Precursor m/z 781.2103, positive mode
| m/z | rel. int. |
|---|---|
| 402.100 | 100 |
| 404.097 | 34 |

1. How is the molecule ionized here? [2M+Na]+
2. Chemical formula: C18H19ClFN3O3
3. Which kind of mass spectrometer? Bruker timsTOF Pro 2
4. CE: stepped 20/40/60 eV
5. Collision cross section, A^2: 260.4
